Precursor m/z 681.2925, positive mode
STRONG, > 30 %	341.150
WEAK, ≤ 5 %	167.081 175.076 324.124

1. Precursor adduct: [2M+H]+
2. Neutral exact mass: 340.1423
3. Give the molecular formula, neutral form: C19H20N2O4
4. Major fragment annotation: 341.150 C19H21N2O4+, 324.124 C19H18NO4+
5. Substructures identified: amide; methoxy; benzene ring
6. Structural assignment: C1C(C(=O)Nc2cc(C(N)=O)ccc2OC)C1c1ccc(OC)cc1
7. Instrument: Bruker timsTOF Pro 2
8. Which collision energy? 20 eV
9. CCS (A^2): 264.4
